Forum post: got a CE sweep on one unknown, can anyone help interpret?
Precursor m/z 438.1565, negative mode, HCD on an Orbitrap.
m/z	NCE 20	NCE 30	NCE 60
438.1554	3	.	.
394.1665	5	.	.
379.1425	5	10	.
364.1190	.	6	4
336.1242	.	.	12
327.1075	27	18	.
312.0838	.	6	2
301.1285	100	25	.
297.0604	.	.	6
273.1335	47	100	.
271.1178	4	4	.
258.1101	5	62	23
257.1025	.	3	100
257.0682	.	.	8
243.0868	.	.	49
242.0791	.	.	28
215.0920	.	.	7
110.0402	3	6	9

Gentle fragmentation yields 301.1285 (C15H17N4O3-) as the main ion, while stronger fragmentation makes 257.1025 (C13H13N4O2-) the main ion.
Q: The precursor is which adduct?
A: [M-H]-
Q: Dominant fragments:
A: 301.1285 C15H17N4O3-, 273.1335 C14H17N4O2-, 258.1101 C13H14N4O2-, 257.1025 C13H13N4O2-, 243.0868 C12H11N4O2-, 242.0791 C12H10N4O2-
Q: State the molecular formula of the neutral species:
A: C22H22FN5O4
Q: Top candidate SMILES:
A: CCCc1nc2c3cc(OC)c(OC)cc3n(CC(=O)Nc3ccc(F)cc3)c(=O)n2n1
